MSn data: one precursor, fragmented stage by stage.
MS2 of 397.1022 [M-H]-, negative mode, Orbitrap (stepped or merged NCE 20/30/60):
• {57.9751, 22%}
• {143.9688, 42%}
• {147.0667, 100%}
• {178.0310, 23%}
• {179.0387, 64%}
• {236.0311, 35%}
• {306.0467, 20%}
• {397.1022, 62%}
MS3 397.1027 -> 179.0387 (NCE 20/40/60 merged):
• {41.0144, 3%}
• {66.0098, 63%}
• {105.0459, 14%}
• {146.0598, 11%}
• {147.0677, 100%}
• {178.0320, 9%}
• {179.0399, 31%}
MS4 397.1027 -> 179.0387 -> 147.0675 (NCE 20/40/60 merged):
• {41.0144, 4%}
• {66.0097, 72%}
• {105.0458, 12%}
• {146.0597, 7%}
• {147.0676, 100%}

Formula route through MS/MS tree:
C17H17N8S2- -(C10H10N4S)-> C7H7N4S- -(S)-> C7H7N4-
Question: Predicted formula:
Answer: C17H18N8S2
Question: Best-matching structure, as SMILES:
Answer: Cc1cc(C)n2nc(SCc3nnc(SCc4ccccc4)n3N)nc2n1
